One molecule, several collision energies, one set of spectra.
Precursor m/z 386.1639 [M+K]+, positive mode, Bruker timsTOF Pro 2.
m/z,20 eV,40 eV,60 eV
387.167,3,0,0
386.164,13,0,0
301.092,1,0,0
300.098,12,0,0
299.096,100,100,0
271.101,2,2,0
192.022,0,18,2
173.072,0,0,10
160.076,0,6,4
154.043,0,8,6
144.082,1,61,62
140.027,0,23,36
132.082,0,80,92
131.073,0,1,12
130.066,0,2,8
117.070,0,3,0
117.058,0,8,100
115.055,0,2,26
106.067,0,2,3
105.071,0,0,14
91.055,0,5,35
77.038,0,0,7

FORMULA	C19H26FN3O2
SMILES	CC(=O)N1CCC(NC(=O)CN2CCCc3c(C)ccc(F)c32)CC1
